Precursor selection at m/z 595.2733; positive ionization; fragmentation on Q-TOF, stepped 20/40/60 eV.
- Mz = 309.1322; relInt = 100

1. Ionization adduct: [2M+Na]+
2. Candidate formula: C15H18N4O2
3. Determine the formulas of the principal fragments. 309.1322 C15H18N4NaO2+
4. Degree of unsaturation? 9
